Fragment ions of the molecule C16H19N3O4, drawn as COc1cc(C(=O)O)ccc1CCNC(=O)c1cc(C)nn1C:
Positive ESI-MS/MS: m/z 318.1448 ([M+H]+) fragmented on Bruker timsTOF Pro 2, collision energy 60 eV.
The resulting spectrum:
  77.039: 0.425 C6H5+
  79.055: 0.276 C6H7+
  81.045: 0.644 C4H5N2+
  97.077: 0.312 C5H9N2+
  103.055: 0.477 C8H7+
  105.071: 0.217 C8H9+
  118.042: 0.220 C6H4N3+
  123.056: 1.000 C6H7N2O+
CCS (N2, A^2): 172.6
